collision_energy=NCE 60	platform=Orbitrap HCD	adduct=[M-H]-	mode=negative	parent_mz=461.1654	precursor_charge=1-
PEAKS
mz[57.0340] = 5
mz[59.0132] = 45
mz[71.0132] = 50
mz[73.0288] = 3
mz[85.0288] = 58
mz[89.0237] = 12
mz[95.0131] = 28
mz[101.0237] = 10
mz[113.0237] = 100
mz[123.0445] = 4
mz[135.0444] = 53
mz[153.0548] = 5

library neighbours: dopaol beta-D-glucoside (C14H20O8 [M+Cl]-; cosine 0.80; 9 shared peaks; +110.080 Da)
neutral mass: 462.1737
formula: C20H30O12
precursor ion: C20H29O12-
fragments: 135.0444 C8H7O2-, 113.0237 C5H5O3-, 101.0237 C4H5O3-, 95.0131 C5H3O2-, 89.0237 C3H5O3-, 85.0288 C4H5O2-, 71.0132 C3H3O2-, 59.0132 C2H3O2-
diagnostic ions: 113.0237 = hexuronic-acid or hexose ring fragment, 59.0132 = acetate or sugar cross-ring ion
class: Organooxygen compounds
np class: Shikimates and Phenylpropanoids / Phenylethanoids (C6-C2)
name: Verbasoside
smiles: CC1OC(OC2C(O)C(CO)OC(OCCc3ccc(O)c(O)c3)C2O)C(O)C(O)C1O
reported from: Rehmannia glutinosa, Barleria strigosa, Phyla dulcis, Lippia alba and 2 more
